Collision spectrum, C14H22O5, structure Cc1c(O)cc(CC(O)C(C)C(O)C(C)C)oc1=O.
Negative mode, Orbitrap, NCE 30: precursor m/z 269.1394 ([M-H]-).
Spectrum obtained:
| m/z | rel. int. | ion |
|---|---|---|
| 95.050 | 100 | C6H7O- |
| 139.040 | 52 | C7H7O3- |
| 57.034 | 7 | C3H5O- |
| 71.050 | 6 | C4H7O- |
| 113.061 | 6 | C6H9O2- |
| 41.003 | 6 | C2HO- |
| 135.081 | 4 | C9H11O- |
| 99.045 | 3 | C5H7O2- |
| 153.092 | 2 | C9H13O2- |
| 97.029 | 2 | C5H5O2- |
